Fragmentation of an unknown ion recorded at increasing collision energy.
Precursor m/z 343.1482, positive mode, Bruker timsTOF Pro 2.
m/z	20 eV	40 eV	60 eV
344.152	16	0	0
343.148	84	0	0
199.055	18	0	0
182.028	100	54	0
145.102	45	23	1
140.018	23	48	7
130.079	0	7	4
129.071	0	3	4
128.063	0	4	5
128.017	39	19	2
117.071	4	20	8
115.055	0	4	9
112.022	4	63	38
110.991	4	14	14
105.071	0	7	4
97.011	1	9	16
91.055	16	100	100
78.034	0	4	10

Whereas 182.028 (C8H8NO2S+) is the most intense fragment under gentle conditions, 91.055 (C7H7+) prevails under harsh ones.
- How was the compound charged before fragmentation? [M+H]+
- Assign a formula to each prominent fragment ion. 182.028 C8H8NO2S+; 145.102 C11H13+; 140.018 C6H6NOS+; 128.017 C5H6NOS+; 117.071 C9H9+; 112.022 C5H6NS+; 110.991 C5H3OS+; 97.011 C5H5S+
- Which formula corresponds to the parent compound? C19H22N2O2S
- What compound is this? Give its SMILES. CC(=O)NCc1ccc(C(=O)NC(Cc2ccccc2)C2CC2)s1
